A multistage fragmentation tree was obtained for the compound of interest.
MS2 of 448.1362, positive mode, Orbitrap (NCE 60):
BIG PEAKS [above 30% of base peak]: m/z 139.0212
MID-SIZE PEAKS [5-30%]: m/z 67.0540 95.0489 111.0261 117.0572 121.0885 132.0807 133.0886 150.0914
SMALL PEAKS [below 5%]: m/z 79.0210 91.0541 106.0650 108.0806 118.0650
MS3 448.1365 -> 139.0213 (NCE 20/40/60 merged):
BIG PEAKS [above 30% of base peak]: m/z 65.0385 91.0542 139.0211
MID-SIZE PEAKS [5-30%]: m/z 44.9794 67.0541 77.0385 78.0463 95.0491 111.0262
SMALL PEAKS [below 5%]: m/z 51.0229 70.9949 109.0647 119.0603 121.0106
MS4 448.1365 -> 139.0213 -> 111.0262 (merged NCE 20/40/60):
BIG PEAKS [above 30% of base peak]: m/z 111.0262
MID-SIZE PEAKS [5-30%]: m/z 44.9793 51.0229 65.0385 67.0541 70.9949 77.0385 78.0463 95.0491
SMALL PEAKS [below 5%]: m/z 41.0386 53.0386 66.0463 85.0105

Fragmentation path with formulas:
C21H26N3O4S2+ -(C14H19N3O3S)-> C7H7OS+ -(CO)-> C6H7S+
Q: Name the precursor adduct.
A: [M+H]+
Q: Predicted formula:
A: C21H25N3O4S2
Q: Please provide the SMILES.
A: Cc1ccc(S(=O)(=O)N(C)c2c(C)ccc(S(=O)(=O)n3nc(C)cc3C)c2C)cc1
